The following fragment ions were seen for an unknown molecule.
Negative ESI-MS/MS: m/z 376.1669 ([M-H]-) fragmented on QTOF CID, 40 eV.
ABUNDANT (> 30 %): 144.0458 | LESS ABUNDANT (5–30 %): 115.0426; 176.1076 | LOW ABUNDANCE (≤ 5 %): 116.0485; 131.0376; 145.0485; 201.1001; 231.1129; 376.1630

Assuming [M-H]-, subtracting the adduct gives 376.1669 + 1.0073 = 377.1742 Da for the neutral.
Tolerance 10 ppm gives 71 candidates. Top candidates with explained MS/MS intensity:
C22H23N3O3 +0.6 ppm, 99%
C12H21F2N9O3 +1.7 ppm, 100%
C19H24FN3O4 -2.4 ppm, 100%
C16H24N7O2P +3.4 ppm, 100%
Fragment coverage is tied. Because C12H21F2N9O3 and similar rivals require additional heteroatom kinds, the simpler C22H23N3O3 is chosen (+0.6 ppm; RDBE 13).
Peak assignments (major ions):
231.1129 C13H15N2O2-, loss of C9H7NO
176.1076 C11H14NO-, loss of C11H8N2O2
144.0458 C9H6NO-, loss of C13H16N2O2
115.0426 C8H5N-, loss of C14H17N2O3
Which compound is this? N-{[4-(diethylcarbamoyl)phenyl]methyl}-4-(1,3-oxazol-5-yl)benzamide, C22H23N3O3, SMILES CCN(CC)C(=O)c1ccc(CNC(=O)c2ccc(-c3cnco3)cc2)cc1.
